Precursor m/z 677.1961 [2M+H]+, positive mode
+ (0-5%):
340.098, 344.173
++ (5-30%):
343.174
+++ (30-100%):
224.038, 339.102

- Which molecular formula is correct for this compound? C15H18N2O5S
- Ion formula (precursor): C30H37N4O10S2+
- Give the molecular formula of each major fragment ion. 224.038 C10H10NO3S+
- 2D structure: O=C(O)C1CCCN1C(=O)c1ccc(N2CCCS2(=O)=O)cc1
- Instrument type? Bruker timsTOF Pro 2
- CE: 40 eV
- CCS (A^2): 247.0
